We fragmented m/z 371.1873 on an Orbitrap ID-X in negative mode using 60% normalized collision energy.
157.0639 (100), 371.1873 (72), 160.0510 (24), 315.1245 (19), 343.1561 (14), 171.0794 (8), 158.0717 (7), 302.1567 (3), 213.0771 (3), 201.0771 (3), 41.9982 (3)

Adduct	[M-H]-
Neutral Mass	372.1950
Candidate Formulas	C23H24N4O (-1.2 ppm), C13H30FN4O5P (+2.1 ppm), C18H24F4N4 (+2.3 ppm), C20H33FOS2 (-3.0 ppm); 30 CHNOPSFCl formulas within 5 ppm
Formula	C23H24N4O
Fragments	343.1561 C21H19N4O-, 315.1245 C19H15N4O-, 213.0771 C11H9N4O-, 201.0771 C10H9N4O-, 158.0717 C9H8N3-, 157.0639 C9H7N3-, 41.9982 CNO-
Diagnostic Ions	41.9982 = cyanate
Smiles	Cc1nc(-c2ccc(C(=O)N3C4CCC3CC(c3ccccc3)C4)cc2)n[nH]1
